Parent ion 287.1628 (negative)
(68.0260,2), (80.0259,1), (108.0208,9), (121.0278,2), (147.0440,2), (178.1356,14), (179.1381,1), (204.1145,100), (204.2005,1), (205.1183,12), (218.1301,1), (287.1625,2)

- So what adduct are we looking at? [M-H]-
- Formula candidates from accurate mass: C14H20N6O (+0.8 ppm), C19H22F2 (+3.9 ppm), C9H20F4N6 (+5.3 ppm), C13H24N2O5 (+5.4 ppm), C18H24O3 (-8.6 ppm); 14 CHNOPSFCl formulas within 10 ppm
- Formula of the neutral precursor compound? C14H20N6O
- Which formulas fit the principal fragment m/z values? 204.1145 C11H14N3O-; 178.1356 C10H16N3-; 108.0208 C4H2N3O-
- How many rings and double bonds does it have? 8
- Any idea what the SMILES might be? c1ncn(CC(=O)Nc2cc(C3CCCCCC3)[nH]n2)n1
- Which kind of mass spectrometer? Bruker timsTOF Pro 2
- Energy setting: 40 eV
- CCS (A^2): 176.2
